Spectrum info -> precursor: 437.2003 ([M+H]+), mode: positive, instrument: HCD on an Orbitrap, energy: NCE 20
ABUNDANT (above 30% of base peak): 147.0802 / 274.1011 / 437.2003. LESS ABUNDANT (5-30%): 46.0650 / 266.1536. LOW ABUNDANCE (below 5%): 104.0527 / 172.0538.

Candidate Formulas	C20H33FO7S (-0.2 ppm), C24H28N4O2S (-0.6 ppm), C17H28N10S2 (-2.2 ppm), C15H28N6O9 (+2.9 ppm), C12H31F2N8O3PS (-3.5 ppm); 88 CHNOPSFCl formulas within 5 ppm
Formula	C24H28N4O2S
Fragments	274.1011 C14H16N3OS+; 266.1536 C18H20NO+; 172.0538 C6H10N3OS+; 147.0802 C10H11O+
Groups	amide, thioether, benzene ring
Smiles	CC(C)c1ccc(C(=O)NC(Cc2ccccc2)c2nnc(N3CCSCC3)o2)cc1
